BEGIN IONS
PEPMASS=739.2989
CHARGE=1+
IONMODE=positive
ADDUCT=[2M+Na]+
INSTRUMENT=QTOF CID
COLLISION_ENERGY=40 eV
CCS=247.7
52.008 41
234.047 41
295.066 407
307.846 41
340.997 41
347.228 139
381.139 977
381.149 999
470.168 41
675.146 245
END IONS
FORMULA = C17H19FN6O2
GROUPS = amide; lactam; tertiary amine; pyridine; pyrazole; aryl fluoride
SMILES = CN1CC(N2CC(C(=O)Nc3ccn(-c4ncccc4F)n3)CC2=O)C1
